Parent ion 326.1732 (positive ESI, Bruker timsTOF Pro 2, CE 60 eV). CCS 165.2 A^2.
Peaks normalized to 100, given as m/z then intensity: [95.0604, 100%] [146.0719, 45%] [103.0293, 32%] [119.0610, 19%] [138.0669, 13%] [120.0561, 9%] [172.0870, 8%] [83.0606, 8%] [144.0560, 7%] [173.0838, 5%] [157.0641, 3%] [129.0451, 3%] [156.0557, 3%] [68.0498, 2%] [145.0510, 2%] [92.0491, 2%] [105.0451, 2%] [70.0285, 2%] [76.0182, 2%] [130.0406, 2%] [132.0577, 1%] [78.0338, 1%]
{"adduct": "[M+H]+", "neutral_mass": "325.1651", "precursor_ion": "C16H20N7O+", "fragments": "172.0870 C10H10N3+; 146.0719 C8H8N3+; 138.0669 C6H8N3O+; 120.0561 C6H6N3+; 119.0610 C7H7N2+; 103.0293 C6H3N2+; 95.0604 C5H7N2+; 83.0606 C4H7N2+", "formula": "C16H19N7O", "rdbe": "11", "groups": "aniline nitrogen; nitrile; urea; pyridine; piperazine; pyrazole", "smiles": "Cn1nccc1CNC(=O)N1CCN(c2ccc(C#N)cn2)CC1"}
